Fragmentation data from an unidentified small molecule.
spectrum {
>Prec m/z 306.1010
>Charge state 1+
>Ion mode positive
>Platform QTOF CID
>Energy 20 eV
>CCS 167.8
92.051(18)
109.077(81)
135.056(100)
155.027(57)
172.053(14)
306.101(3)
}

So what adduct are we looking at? [M+H]+
Formula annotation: C15H16ClN3O2
Can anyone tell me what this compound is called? 3-[(2-chloro-6-methoxyphenyl)methyl]-1-[(pyridin-2-yl)methyl]urea
Suggested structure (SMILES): COc1cccc(Cl)c1CNC(=O)NCc1ccccn1
